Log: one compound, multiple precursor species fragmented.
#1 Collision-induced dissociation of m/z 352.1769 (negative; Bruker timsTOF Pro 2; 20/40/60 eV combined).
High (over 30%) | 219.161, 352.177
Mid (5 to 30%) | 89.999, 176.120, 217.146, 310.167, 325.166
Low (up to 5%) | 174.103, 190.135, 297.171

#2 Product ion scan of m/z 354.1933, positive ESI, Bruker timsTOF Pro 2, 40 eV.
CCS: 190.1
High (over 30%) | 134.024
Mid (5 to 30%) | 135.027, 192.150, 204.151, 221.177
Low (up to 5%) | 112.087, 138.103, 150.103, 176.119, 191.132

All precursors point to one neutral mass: 353.1842 from 352.1769 as [M-H]-, 353.1860 from 354.1933 as [M+H]+.
{"formula": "C19H23N5O2", "fragments": "from the [M+H]+ precursor, 221.177 C12H21N4+; 204.151 C12H18N3+; 192.150 C11H18N3+; 134.024 C7H4NO2+; 112.087 C5H10N3+", "smiles": "Cc1oc(C#N)cc1C(=O)N1CC(c2nc(C(C)C)n[nH]2)C(C2CC2)C1"}
